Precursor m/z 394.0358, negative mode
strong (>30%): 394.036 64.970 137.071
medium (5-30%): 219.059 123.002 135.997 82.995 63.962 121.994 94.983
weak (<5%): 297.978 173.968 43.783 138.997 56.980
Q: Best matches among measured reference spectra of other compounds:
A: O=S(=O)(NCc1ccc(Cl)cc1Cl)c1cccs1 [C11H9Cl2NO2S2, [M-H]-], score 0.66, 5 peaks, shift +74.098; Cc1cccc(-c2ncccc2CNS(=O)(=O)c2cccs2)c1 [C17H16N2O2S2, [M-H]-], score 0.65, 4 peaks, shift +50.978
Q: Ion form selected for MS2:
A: [M-H]-
Q: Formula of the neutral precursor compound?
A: C16H17N3O3S3
Q: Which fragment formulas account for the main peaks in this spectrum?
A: 219.059 C11H11N2OS-; 137.071 C7H9N2O-; 123.002 C5H3N2S-; 82.995 C4H3S-; 64.970 HO2S-
Q: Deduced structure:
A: O=S(=O)(NCc1cccs1)c1cc(-c2noc(C3CCCC3)n2)cs1
Q: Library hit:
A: 4-(5-CYCLOPENTYL-1,2,4-OXADIAZOL-3-YL)-N-[(THIOPHEN-2-YL)METHYL]THIOPHENE-2-SULFONAMIDE
Q: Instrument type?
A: Orbitrap ID-X
Q: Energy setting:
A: stepped or merged NCE 20/45/60
